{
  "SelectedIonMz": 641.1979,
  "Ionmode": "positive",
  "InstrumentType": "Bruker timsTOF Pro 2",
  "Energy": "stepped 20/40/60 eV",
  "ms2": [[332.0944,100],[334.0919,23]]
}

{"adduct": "[2M+Na]+", "formula": "C15H17ClFN3O"}
